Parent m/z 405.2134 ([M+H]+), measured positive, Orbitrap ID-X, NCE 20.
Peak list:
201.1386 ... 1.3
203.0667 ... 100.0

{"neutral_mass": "404.2064", "formula": "C26H26F2N2", "fragments": "203.0667 C13H9F2+", "class": "Diphenylmethanes", "smiles": "Fc1ccc(C(c2ccc(F)cc2)N2CCN(CC=Cc3ccccc3)CC2)cc1", "name": "flunarizine"}
